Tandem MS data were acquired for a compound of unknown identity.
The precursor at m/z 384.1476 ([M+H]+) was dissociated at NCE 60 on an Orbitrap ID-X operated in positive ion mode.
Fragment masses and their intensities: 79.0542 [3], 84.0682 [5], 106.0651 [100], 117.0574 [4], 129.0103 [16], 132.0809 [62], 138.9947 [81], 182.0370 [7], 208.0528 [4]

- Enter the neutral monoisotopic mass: 383.1401
- What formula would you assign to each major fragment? 138.9947 C7H4ClO+; 132.0809 C9H10N+; 106.0651 C7H8N+
- What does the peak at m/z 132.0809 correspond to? C9H10N+
- What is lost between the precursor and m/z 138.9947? C14H19N3O
- Empirical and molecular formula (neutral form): C21H22ClN3O2
- Functional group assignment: amide, lactam, tertiary amine, benzene ring, piperazine, aryl chloride
- Proposed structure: O=C1Nc2ccccc2CCC1N1CCN(C(=O)c2cccc(Cl)c2)CC1
- Identified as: 3-[4-(3-chlorobenzoyl)piperazin-1-yl]-2,3,4,5-tetrahydro-1H-1-benzazepin-2-one
